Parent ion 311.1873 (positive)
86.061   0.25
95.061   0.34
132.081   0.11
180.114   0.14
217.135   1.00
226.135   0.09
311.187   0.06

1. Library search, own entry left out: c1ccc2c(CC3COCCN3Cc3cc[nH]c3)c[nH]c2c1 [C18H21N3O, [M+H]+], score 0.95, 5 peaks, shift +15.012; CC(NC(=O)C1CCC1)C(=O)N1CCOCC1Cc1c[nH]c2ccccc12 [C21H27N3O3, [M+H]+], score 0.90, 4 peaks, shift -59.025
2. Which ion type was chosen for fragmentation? [M+H]+
3. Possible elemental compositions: C18H22N4O (+2.1 ppm), C13H22F4N4 (+6.3 ppm), C15H32ClO2P (-9.1 ppm); 24 CHNOPSFCl formulas within 10 ppm
4. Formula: C18H22N4O
5. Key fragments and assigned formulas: 217.135 C13H17N2O+; 180.114 C9H14N3O+; 132.081 C9H10N+; 95.061 C5H7N2+; 86.061 C4H8NO+
6. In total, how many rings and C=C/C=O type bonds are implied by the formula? 10
7. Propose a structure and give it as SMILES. Cc1n[nH]cc1CN1CCOCC1Cc1c[nH]c2ccccc12
8. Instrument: Bruker timsTOF Pro 2
9. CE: 20 eV
10. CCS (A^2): 169.1
